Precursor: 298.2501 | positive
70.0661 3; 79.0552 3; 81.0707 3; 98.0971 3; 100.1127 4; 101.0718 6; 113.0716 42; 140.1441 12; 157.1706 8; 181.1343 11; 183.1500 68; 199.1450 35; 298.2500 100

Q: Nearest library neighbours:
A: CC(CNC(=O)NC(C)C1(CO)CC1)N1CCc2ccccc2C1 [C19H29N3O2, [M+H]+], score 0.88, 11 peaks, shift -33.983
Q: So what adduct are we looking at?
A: [M+H]+
Q: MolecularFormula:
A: C16H31N3O2
Q: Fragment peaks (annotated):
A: 199.1450 C10H19N2O2+; 183.1500 C10H19N2O+; 113.0716 C5H9N2O+
Q: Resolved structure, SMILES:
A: CC1CCN(C(C)CNC(=O)NCCC2(O)CCC2)CC1
Q: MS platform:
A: Bruker timsTOF Pro 2
Q: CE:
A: 20/40/60 eV combined
